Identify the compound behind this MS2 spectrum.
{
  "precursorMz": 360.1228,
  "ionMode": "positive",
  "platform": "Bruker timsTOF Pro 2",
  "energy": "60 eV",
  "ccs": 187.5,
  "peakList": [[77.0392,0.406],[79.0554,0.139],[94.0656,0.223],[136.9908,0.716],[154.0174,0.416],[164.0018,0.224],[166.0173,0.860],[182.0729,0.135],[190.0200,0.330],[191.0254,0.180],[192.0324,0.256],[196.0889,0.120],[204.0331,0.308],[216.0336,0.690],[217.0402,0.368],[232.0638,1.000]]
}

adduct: [M+H]+
precursor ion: C17H19ClN5O2+
fragments: 232.0638 C12H11ClN3+; 216.0336 C11H7ClN3+; 204.0331 C10H7ClN3+; 192.0324 C9H7ClN3+; 166.0173 C7H5ClN3+; 164.0018 C7H3ClN3+; 154.0174 C6H5ClN3+; 136.9908 C6H2ClN2+
formula: C17H18ClN5O2
groups: alcohol, aniline nitrogen, nitrile, pyridine, piperidine, aryl chloride
name: 5-chloro-6-{3-[(3-cyclopropyl-1,2,4-oxadiazol-5-yl)methyl]-3-hydroxypiperidin-1-yl}pyridine-3-carbonitrile
smiles: N#Cc1cnc(N2CCCC(O)(Cc3nc(C4CC4)no3)C2)c(Cl)c1
